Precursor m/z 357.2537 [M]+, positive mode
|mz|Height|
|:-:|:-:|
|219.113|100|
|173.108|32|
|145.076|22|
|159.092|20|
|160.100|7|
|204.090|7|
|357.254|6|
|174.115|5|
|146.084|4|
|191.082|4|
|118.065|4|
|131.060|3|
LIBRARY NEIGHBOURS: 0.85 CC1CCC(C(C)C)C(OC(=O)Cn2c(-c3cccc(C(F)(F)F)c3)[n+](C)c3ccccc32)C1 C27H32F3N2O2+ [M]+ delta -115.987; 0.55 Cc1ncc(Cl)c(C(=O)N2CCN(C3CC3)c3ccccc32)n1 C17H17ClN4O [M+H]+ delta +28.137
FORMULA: C22H33N2O2+
SMILES: CCc1n(CC(=O)OC2CC(C)CCC2C(C)C)c2ccccc2[n+]1C
INSTRUMENT: Orbitrap ID-X, MSn scans merged into one pseudo-MS2
COLLISION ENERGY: stepped or merged NCE 20/30/40/60
